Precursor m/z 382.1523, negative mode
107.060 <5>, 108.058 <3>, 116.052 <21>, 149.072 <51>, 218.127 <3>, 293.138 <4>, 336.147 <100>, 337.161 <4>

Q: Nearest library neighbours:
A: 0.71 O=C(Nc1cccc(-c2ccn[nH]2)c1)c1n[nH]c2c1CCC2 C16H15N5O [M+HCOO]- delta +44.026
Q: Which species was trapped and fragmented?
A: [M+HCOO]-
Q: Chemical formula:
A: C18H19N5O2
Q: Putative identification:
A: 2-{[(2-{imidazo[1,2-a]pyridin-2-yl}ethyl)carbamoyl]amino}-2-phenylacetamide
Q: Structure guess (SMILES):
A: NC(=O)C(NC(=O)NCCc1cn2ccccc2n1)c1ccccc1
Q: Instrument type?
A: Bruker timsTOF Pro 2
Q: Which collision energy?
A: stepped 20/40/60 eV
Q: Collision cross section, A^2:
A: 191.9
